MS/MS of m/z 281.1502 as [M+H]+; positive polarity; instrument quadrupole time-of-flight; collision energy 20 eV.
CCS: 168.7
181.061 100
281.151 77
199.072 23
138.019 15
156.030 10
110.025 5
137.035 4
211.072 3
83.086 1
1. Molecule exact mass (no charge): 280.1423
2. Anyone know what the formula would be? C14H20N2O4
3. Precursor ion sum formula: C14H21N2O4+
4. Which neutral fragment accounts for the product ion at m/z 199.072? C6H10
5. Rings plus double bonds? 6
6. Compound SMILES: CC(C)CC1COCCN1C(=O)c1cc(O)cc(O)n1
